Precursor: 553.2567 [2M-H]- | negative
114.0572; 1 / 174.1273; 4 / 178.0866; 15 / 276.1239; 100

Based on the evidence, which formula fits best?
C15H19NO4
Elucidated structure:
Cc1ccc(OCC(=O)N2CCC(C(=O)O)C2)cc1C
MS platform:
Bruker timsTOF Pro 2
CE:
stepped 20/40 eV
Collision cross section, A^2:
229.0
